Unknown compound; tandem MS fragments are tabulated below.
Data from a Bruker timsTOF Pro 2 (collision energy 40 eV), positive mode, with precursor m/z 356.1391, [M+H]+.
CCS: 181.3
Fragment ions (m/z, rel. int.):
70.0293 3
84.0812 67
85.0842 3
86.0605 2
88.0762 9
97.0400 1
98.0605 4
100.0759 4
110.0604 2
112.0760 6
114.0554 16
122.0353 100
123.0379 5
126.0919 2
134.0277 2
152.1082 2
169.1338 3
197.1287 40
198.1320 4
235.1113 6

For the [M+H]+ case the neutral comes to 356.1391 - 1.0073 = 355.1318 Da.
Accurate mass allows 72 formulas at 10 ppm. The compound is C14H21N5O4S (+1.1 ppm, 7 rings plus double bonds).
What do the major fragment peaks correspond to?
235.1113 C9H19N2O3S+, loss of C5H3N3O
122.0353 C5H4N3O+, loss of C9H18N2O3S
112.0760 C6H10NO+, loss of C8H12N4O3S
100.0759 C5H10NO+, loss of C9H12N4O3S
98.0605 C5H8NO+, loss of C9H14N4O3S
88.0762 C4H10NO+, loss of C10H12N4O3S
84.0812 C5H10N+, loss of C9H12N4O4S; tetrahydropyridinium (piperidine type)
Interpreted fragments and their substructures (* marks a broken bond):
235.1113 *N1CCCC(S(=O)(=O)N2CCOCC2)C1
122.0353 *C(=O)Nc1ccnnc1
112.0760 *C(=O)N1CCCC(*)C1
88.0762 *N1CCOCC1
With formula C14H21N5O4S, the structure that explains the spectrum is O=C(Nc1ccnnc1)N1CCCC(S(=O)(=O)N2CCOCC2)C1.
